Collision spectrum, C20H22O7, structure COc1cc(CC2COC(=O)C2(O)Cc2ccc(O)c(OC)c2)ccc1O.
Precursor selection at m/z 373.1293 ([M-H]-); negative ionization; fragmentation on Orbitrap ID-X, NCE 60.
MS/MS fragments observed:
```
(99.0086,100) = C4H3O3-
(164.0480,86) = C9H8O3-
(163.0401,65) = C9H7O3-
(122.0372,46) = C7H6O2-
(135.0451,40) = C8H7O2-
(121.0294,22) = C7H5O2-
(147.0451,21) = C9H7O2-
(123.0451,20) = C7H7O2-
(179.0713,19) = C10H11O3-
(109.0293,16) = C6H5O2-
(108.0216,16) = C6H4O2-
(148.0528,13) = C9H8O2-
```
